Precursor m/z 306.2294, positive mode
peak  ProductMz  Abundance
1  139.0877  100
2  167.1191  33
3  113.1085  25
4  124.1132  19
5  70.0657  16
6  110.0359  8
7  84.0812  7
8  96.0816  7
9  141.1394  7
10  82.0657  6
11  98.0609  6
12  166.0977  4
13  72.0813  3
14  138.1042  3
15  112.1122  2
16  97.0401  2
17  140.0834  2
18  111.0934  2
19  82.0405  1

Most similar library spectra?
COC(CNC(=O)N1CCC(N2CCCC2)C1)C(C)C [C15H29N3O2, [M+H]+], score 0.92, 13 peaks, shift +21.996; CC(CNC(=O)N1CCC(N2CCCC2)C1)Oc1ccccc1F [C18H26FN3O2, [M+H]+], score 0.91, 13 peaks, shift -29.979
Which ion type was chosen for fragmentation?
[M+H]+
Which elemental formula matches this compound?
C16H27N5O
Anything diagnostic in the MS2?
70.0657 = pyrrolinium (proline/pyrrolidine immonium)
Can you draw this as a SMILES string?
CC(C)Cn1cc(NC(=O)N2CCC(N3CCCC3)C2)cn1
Best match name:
N-[1-(2-methylpropyl)-1H-pyrazol-4-yl]-[1,3'-bipyrrolidine]-1'-carboxamide
Instrument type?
Bruker timsTOF Pro 2
CE:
40 eV
CCS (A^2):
180.3
